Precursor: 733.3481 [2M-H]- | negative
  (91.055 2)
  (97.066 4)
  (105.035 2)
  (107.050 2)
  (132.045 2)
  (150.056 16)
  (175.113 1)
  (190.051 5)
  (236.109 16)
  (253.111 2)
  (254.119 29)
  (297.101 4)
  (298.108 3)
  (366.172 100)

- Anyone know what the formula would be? C22H25NO4
- Ion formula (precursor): C44H49N2O8-
- Structure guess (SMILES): O=C(O)c1cccc(CCNC(=O)C(OC2CCCC2)c2ccccc2)c1
- MS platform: Bruker timsTOF Pro 2
- Collision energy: 60 eV
- CCS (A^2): 271.2
